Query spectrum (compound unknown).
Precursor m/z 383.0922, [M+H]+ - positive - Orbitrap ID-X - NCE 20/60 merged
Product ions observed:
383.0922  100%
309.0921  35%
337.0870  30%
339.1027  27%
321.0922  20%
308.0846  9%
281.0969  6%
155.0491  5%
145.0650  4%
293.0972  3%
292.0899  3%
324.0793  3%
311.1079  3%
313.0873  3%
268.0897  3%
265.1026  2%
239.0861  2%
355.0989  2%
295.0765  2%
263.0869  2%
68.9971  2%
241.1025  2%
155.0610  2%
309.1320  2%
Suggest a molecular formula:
C24H14O5
Deduced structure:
O=C1OC2(c3ccc(O)cc3Oc3cc(O)ccc32)c2cccc3cccc1c23
Identified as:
Resorcinolnaphthalein
